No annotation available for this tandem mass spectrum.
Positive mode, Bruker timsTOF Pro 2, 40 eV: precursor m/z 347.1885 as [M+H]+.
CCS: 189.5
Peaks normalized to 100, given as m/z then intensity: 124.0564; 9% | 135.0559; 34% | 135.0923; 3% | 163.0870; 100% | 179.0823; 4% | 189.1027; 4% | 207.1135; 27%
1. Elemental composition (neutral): C18H23FN4O2
2. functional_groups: amide; pyridine; pyrazole; aryl fluoride
3. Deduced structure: CCn1nc2c(c1C(=O)NCc1nccc(C)c1F)CC(C)OC2C
